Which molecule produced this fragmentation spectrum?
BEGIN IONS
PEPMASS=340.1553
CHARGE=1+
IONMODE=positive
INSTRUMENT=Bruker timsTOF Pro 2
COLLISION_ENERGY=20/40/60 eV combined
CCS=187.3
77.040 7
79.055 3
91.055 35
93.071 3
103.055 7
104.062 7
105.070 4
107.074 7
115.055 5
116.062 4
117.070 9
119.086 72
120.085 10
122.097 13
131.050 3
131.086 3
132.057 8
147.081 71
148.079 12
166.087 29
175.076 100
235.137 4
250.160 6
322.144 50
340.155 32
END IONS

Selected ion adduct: [M+H]+. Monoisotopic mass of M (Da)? 339.1471. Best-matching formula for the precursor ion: C20H22NO4+. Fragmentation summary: 322.144 C20H20NO3+, 175.076 C11H11O2+, 147.081 C10H11O+, 119.086 C9H11+, 91.055 C7H7+. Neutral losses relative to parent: H2O (water) to 322.144. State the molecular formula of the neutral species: C20H21NO4. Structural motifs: carboxylic acid, amide, benzene ring. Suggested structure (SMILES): Cc1cc2c(cc1C)C(C(=O)Nc1cc(C(=O)O)c(C)cc1C)CO2. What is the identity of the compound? 5-(5,6-dimethyl-2,3-dihydro-1-benzofuran-3-amido)-2,4-dimethylbenzoic acid.
